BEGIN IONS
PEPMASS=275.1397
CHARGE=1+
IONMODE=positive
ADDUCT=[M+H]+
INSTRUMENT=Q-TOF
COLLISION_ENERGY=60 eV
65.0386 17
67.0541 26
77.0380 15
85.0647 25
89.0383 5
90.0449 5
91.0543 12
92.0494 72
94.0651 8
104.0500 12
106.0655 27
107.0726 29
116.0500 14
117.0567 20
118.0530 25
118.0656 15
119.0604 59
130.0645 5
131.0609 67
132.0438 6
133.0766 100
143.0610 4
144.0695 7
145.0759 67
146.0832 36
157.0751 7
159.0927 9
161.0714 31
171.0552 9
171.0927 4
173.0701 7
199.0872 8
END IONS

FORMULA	C15H18N2O3
NAME	1-methyl-4-(5-methyloxolane-2-carbonyl)-1,2,3,4-tetrahydroquinoxalin-2-one
SMILES	CC1CCC(C(=O)N2CC(=O)N(C)c3ccccc32)O1
